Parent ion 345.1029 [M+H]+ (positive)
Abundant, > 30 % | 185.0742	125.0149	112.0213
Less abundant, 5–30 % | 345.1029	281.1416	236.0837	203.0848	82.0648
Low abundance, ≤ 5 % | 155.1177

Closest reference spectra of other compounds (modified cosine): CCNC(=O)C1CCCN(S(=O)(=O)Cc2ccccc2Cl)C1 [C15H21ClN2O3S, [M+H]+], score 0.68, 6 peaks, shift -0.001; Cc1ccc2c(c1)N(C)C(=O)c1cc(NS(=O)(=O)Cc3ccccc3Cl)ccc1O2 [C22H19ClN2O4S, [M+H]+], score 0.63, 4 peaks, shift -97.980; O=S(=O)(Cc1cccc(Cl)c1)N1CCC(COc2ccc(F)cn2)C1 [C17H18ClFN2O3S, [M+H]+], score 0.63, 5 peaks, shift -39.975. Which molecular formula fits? C15H21ClN2O3S. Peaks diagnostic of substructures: 125.0149 = chlorobenzyl. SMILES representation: Clc1ccc(CS(=O)(=O)N2CCC(C(=O)N(C)C)CC2)cc1. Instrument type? Orbitrap ID-X. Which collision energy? NCE 15/20/60 merged.
